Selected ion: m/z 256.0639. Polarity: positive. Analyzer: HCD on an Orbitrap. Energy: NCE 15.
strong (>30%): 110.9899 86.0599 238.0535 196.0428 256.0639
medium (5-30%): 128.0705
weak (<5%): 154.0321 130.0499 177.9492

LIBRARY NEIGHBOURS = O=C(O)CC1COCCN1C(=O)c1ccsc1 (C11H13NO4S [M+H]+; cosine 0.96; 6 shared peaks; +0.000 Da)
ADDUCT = [M+H]+
FORMULA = C11H13NO4S
NEUTRAL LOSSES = H2O (water) to 238.0535; C2H4O2 (acetic acid) to 196.0428
SMILES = O=C(O)CC1COCCN1C(=O)c1cccs1
